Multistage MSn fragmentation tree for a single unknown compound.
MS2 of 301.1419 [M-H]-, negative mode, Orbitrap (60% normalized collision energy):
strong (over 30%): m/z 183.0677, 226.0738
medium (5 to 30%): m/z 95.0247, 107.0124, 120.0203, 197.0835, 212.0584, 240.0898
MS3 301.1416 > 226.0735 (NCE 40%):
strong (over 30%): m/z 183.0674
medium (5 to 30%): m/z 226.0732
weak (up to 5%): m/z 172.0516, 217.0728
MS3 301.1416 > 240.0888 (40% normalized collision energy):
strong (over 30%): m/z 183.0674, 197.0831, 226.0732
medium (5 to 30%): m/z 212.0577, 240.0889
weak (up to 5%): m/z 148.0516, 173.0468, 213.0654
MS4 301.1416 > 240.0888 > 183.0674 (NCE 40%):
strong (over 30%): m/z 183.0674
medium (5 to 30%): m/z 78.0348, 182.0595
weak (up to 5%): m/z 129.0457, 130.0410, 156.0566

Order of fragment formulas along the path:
C14H17N6O2- -(C3H9NO)-> C11H8N5O-
C14H17N6O2- -(C2H7NO)-> C12H10N5O- -(C2H3NO)-> C10H7N4-
{"formula": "C14H18N6O2", "smiles": "CCn1nccc1CN(CCO)c1ncnc2onc(C)c12"}
